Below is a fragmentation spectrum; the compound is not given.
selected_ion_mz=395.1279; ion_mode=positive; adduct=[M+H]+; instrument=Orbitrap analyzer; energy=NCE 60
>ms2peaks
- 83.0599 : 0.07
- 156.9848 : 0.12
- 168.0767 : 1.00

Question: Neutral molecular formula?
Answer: C18H20ClFN4O3
Question: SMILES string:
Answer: Cn1cc(N2CCC(NC(=O)c3cc(F)cc(Cl)c3)CC2)c(=O)n(C)c1=O
Question: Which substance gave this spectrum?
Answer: 3-chloro-N-[1-(1,3-dimethyl-2,4-dioxo-1,2,3,4-tetrahydropyrimidin-5-yl)piperidin-4-yl]-5-fluorobenzamide
